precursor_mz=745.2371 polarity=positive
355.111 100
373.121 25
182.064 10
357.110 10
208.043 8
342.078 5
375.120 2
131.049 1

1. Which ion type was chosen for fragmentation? [2M+H]+
2. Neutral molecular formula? C19H20N2O4S
3. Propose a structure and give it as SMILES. CN1C(=O)CC(C(=O)NCCc2ccc(C(=O)O)cc2)C1c1cccs1
4. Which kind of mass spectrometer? Bruker timsTOF Pro 2
5. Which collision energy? 40 eV
6. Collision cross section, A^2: 258.5
